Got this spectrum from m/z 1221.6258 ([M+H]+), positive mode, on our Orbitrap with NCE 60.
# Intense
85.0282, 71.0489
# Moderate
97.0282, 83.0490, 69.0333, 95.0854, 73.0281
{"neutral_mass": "1220.6190", "precursor_ion": "C59H97O26+", "fragments": "97.0282 C5H5O2+; 85.0282 C4H5O2+; 83.0490 C5H7O+; 71.0489 C4H7O+; 69.0333 C4H5O+", "formula": "C59H96O26", "rdbe": "12", "class": "Lipids and lipid-like molecules / Prenol lipids", "np_class": "Terpenoids > Triterpenoids", "groups": "ester; alcohol; glycoside", "name": "Ciwujianoside A1", "smiles": "CC1OC(OC2C(CO)OC(OCC3OC(OC(=O)C45CCC(C)(C)CC4C4=CCC6C7(C)CCC(OC8OCC(O)C(O)C8OC8OC(CO)C(O)C(O)C8O)C(C)(C)C7CCC6(C)C4(C)CC5)C(O)C(O)C3O)C(O)C2O)C(O)C(O)C1O", "reported_from": "Eleutherococcus senticosus, Anemone flaccida and others"}
